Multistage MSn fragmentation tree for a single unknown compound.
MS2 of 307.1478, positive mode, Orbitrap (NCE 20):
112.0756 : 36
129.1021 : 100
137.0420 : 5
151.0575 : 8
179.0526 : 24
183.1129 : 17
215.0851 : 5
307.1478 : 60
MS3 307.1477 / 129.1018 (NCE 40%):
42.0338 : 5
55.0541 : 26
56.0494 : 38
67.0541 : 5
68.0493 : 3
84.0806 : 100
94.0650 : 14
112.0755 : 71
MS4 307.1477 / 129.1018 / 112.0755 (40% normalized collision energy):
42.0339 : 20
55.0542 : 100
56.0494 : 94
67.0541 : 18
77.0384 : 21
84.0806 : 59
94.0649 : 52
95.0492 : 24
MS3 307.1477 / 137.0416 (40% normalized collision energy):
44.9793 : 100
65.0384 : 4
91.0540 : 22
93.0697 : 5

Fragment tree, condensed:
C16H23N2O2S+, minus C10H10OS gives C6H13N2O+, minus H3N gives C6H10NO+
C16H23N2O2S+, minus C8H14N2O2 gives C8H9S+
{"adduct": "[M+H]+", "formula": "C16H22N2O2S", "smiles": "Cc1ccc(SCCC(=O)N2CCC(C(N)=O)CC2)cc1"}
